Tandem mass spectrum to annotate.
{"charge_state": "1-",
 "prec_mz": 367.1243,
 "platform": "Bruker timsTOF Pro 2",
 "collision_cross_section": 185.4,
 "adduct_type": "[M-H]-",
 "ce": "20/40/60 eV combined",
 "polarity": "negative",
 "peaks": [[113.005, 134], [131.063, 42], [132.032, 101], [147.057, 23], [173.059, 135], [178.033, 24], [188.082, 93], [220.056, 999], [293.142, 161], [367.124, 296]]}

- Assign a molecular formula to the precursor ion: C19H19N4O2S-
- The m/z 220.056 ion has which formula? C10H10N3OS-
- Fragment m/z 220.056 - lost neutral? C9H9NO
- Molecular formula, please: C19H20N4O2S
- Anyone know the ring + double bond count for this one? 12
- Suggested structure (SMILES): COc1ccc(-n2c(C)nnc2SCC(=O)Nc2ccc(C)cc2)cc1
- What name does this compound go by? 2-{[4-(4-methoxyphenyl)-5-methyl-4H-1,2,4-triazol-3-yl]sulfanyl}-N-(4-methylphenyl)acetamide
